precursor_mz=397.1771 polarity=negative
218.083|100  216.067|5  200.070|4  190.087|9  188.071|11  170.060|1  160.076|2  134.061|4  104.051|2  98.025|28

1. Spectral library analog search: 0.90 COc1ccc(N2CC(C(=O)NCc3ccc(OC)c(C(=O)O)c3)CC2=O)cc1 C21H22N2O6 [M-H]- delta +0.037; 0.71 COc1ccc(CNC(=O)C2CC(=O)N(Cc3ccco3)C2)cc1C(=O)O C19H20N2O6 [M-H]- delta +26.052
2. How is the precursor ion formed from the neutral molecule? [M+HCOO]-
3. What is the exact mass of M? 352.1787
4. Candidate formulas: C21H24N2O3 (+0.6 ppm), C11H25FN8O2S (-4.6 ppm), C19H21FN6 (-6.5 ppm), C17H28N4S2 (+9.5 ppm); 47 CHNOPSFCl formulas within 10 ppm
5. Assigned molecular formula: C21H24N2O3
6. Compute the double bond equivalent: 11
7. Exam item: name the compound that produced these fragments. 1-(2-ethylphenyl)-N-{[3-(hydroxymethyl)phenyl]methyl}-5-oxopyrrolidine-3-carboxamide
8. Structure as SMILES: O=C1CC(C(=O)NCc2cccc(CO)c2)CN1c1ccccc1CC
9. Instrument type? Bruker timsTOF Pro 2
10. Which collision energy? 40 eV
11. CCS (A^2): 197.8
